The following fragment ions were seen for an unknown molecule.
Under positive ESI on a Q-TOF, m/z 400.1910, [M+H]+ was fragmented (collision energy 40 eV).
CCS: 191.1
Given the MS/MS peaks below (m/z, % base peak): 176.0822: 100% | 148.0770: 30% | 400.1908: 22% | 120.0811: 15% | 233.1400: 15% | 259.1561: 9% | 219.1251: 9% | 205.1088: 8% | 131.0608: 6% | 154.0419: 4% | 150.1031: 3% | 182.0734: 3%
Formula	C21H26ClN5O
Smiles	c1(C(=O)N2CCCN(c3cccc(Cl)c3C)CC2)ccc(N2CCCC2)nn1
